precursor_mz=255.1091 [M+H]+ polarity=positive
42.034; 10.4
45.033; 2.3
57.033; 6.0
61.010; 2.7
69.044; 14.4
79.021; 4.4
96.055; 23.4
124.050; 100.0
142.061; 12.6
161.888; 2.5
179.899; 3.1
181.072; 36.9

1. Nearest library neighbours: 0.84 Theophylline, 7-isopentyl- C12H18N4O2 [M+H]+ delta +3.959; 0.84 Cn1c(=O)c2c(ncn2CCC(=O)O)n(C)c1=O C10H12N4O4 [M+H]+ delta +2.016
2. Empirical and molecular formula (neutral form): C10H14N4O4
3. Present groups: alcohol; imidazole; pyrimidine
4. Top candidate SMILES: Cn1c(=O)c2c(ncn2CC(O)CO)n(C)c1=O
5. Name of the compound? dyphylline
6. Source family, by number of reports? Rutaceae
7. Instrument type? Orbitrap ID-X
8. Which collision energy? NCE 60%
